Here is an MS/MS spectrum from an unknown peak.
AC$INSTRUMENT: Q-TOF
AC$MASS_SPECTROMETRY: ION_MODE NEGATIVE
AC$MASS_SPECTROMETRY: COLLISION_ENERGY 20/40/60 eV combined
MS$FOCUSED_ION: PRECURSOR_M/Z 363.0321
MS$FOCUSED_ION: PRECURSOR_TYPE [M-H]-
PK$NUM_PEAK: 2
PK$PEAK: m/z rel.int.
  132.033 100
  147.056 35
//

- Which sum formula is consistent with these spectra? C15H13ClN4O3S
- Give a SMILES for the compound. COc1ccc(-n2nnnc2S(=O)(=O)Cc2ccccc2Cl)cc1
